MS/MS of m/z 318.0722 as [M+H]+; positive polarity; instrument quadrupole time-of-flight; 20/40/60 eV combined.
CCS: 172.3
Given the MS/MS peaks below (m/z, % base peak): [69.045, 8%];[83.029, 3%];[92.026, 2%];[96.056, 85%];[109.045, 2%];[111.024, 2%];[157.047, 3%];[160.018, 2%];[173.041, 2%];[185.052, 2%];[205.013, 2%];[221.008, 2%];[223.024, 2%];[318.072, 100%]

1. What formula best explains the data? C12H13F2N3O3S
2. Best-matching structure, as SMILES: Cn1nccc1NS(=O)(=O)c1ccc(OCC(F)F)cc1
